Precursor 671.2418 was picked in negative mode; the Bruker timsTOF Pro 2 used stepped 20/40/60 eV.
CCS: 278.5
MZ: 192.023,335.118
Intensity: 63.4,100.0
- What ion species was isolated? [2M-H]-
- Exact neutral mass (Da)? 336.1256
- Deduce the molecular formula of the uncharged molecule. C15H20N4O3S
- Proposed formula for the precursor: C30H39N8O6S2-
